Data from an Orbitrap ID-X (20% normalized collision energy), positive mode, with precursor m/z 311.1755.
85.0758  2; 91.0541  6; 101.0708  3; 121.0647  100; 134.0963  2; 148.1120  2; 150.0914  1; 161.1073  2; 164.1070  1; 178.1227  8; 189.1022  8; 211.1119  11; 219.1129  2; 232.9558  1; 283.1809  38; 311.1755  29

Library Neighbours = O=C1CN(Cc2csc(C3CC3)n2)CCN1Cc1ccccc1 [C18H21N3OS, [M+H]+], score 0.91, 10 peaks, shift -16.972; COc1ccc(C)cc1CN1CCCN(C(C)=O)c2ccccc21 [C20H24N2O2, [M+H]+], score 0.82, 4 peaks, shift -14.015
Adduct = [M+H]+
Neutral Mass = 310.1681
Candidate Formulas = C19H22N2O2 (+0.3 ppm), C14H25F3N2S (-2.7 ppm), C14H22F4N2O (+4.5 ppm); 12 CHNOPSFCl formulas within 5 ppm
Formula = C19H22N2O2
Neutral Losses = CO (carbon monoxide) to 283.1809
Diagnostic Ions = 91.0541 = benzyl/tropylium
Smiles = COc1cccc(CN2CCN(Cc3ccccc3)C(=O)C2)c1
